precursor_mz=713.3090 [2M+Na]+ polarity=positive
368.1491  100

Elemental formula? C20H19N5O
Molecular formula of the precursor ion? C40H38N10NaO2+
Which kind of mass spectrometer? Bruker timsTOF Pro 2
Energy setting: 40 eV
Collision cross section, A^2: 256.0
